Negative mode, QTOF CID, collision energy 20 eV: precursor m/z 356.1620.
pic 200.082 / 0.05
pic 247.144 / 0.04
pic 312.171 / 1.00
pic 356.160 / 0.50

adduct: [M-H]-
formula: C19H23N3O4
groups: carboxylic acid, amide, alcohol, benzene ring, pyrazole
smiles: Cc1c(C(=O)O)cnn1-c1ccc(C(=O)NCC2CCCCC2O)cc1
